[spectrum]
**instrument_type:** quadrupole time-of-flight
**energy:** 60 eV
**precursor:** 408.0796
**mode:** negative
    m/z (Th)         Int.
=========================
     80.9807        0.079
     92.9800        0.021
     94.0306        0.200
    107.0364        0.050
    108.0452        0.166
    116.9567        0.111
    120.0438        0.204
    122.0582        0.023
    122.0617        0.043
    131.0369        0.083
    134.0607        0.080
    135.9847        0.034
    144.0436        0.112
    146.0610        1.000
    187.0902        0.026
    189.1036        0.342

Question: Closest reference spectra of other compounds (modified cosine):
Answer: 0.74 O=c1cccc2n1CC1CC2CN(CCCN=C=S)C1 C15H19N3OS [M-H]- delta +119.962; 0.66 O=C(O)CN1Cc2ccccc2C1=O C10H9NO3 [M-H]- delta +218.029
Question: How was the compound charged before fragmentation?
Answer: [M+HCOO]-
Question: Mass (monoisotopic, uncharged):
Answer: 363.0808
Question: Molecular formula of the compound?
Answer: C17H18ClN3O2S
Question: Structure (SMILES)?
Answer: O=C(NCc1ccc(Cl)s1)N1CC2CC(C1)c1cccc(=O)n1C2
